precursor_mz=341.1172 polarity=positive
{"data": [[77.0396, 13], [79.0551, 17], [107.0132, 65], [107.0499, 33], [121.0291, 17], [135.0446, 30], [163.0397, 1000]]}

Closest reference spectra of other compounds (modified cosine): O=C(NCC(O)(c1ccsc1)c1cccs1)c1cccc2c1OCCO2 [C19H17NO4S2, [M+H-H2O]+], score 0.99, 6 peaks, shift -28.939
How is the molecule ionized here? [M+H]+
Mass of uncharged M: 340.1093
Anyone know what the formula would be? C15H20N2O5S
Identify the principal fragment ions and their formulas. 163.0397 C9H7O3+, 107.0499 C7H7O+, 107.0132 C6H3O2+
Which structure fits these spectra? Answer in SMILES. CC1CN(C(=O)c2cccc3c2OCCO3)CCN1S(C)(=O)=O
Chemical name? (2S)-4-(2,3-dihydro-1,4-benzodioxine-5-carbonyl)-1-methanesulfonyl-2-methylpiperazine
Which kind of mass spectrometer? Bruker timsTOF Pro 2
CE: 40 eV
Collision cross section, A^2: 170.5
